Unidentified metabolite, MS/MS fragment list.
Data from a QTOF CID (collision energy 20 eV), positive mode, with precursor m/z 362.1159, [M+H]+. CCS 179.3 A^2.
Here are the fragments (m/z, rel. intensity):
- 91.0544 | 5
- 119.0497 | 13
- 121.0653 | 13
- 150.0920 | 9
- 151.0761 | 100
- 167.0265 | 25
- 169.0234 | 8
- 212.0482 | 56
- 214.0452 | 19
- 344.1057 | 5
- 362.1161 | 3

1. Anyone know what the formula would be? C19H20ClNO4
2. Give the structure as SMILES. COc1ccccc1C(CO)NC(=O)Cc1cc(Cl)cc2c1OCC2
